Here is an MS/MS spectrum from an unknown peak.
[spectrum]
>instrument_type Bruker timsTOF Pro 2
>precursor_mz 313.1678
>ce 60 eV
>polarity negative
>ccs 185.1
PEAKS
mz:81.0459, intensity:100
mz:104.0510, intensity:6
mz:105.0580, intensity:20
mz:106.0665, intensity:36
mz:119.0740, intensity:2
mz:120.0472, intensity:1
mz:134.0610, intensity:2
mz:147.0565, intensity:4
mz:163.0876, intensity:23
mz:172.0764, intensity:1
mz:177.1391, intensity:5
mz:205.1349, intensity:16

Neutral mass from [M-H]-: 313.1678 + 1.0073 = 314.1751 Da.
Taking C17H22N4O2 from the 27 candidates at 10 ppm (+2.5 ppm error, RDBE 9).
The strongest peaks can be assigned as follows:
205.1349 C12H17N2O-, loss of C5H4N2O
163.0876 C9H11N2O-, loss of C8H10N2O
106.0665 C7H8N-, loss of C10H13N3O2
105.0580 C7H7N-, loss of C10H14N3O2
81.0459 C4H5N2-, loss of C13H16N2O2
Matched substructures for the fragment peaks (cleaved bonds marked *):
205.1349 *Nc1ccc(C)c(C(=O)N(C)C(C)C)c1
163.0876 *Nc1ccc(C)c(C(=O)N(*)C)c1
106.0665 *Nc1ccc(C)c(*)c1
105.0580 *Nc1ccc(C)c(*)c1
The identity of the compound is Cc1ccc(NC(=O)c2cn[nH]c2C)cc1C(=O)N(C)C(C)C, formula C17H22N4O2.
